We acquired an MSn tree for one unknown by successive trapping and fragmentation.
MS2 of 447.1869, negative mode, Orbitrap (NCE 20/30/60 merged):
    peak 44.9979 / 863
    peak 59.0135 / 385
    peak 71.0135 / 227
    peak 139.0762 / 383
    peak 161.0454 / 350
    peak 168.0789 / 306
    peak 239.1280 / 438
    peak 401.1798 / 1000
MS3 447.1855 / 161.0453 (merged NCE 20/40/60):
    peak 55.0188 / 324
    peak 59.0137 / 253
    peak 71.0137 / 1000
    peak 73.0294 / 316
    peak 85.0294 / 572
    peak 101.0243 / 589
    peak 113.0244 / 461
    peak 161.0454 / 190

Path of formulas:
C20H31O11-, minus C14H22O6 gives C6H9O5-
Adduct	[M+HCOO]-
Formula	C19H30O9
Class	Lipids and lipid-like molecules > Fatty Acyls > Fatty acyl glycosides
Np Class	Terpenoids > Apocarotenoids
Name	Spionoside B
Smiles	CC(C=CC1(O)C2(C)COC1(C)CC(=O)C2)OC1OC(CO)C(O)C(O)C1O
Main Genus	Capparis
